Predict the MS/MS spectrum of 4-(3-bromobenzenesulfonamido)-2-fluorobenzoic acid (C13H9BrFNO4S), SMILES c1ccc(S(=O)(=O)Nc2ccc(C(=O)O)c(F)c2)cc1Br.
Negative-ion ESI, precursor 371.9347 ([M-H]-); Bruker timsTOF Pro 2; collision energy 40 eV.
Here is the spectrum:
327.946 100
110.041 95
78.919 67
371.936 32
109.034 22
154.031 21
153.023 19
263.983 16
309.936 16
CCS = 168.9
